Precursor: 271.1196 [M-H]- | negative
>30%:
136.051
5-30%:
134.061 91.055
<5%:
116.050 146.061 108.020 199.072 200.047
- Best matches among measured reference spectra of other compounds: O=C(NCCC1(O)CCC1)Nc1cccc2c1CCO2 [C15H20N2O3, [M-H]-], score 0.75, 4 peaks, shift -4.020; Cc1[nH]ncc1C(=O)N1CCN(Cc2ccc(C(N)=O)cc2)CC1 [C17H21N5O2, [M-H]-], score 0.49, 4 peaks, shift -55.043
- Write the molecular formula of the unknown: C14H16N4O2
- Ion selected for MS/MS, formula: C14H15N4O2-
- Deduced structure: CCc1[nH]ncc1NC(=O)c1cccc(C(N)=O)c1C
- Instrument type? Bruker timsTOF Pro 2
- Collision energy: 40 eV
- CCS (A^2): 168.8
